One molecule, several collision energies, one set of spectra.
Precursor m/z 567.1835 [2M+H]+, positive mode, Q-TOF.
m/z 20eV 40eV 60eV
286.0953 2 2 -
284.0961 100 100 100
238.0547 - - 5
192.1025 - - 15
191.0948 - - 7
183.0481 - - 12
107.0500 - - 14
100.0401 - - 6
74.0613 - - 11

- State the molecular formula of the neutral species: C13H17NO4S
- SMILES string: CCS(=O)(=O)c1ccc(CC(=O)N2CC(O)C2)cc1
